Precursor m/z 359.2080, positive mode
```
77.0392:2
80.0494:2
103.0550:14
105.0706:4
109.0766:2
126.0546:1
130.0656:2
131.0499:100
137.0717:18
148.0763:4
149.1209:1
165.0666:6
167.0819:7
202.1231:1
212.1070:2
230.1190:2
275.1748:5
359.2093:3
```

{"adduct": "[M+H]+", "neutral_mass": "358.2005", "candidate_formulas": "C19H26N4O3 (+0.7 ppm), C16H27FN4O4 (-2.5 ppm), C17H23FN8 (-6.3 ppm), C14H24F2N8O (-9.5 ppm); 44 CHNOPSFCl formulas within 10 ppm", "formula": "C19H26N4O3", "fragments": "137.0717 C7H9N2O+; 131.0499 C9H7O+; 103.0550 C8H7+", "groups": "amide; tertiary amine; benzene ring", "smiles": "Cc1noc(C2(NC(=O)c3ccc(CCN(C)C)cc3)CCOCC2)n1", "instrument": "Bruker timsTOF Pro 2", "collision_energy": "40 eV", "ccs": "183.7"}
